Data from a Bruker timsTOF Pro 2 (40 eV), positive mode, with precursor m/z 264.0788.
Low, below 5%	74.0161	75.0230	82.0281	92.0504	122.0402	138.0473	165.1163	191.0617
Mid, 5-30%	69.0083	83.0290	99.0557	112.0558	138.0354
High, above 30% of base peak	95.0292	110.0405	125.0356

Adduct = [M+H]+
Formula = C12H10FN3O3
Groups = amide; benzene ring; aryl fluoride
Smiles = Cc1conc1NC(=O)C(=O)Nc1cccc(F)c1
Name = N'-(3-fluorophenyl)-N-(4-methyl-1,2-oxazol-3-yl)ethanediamide
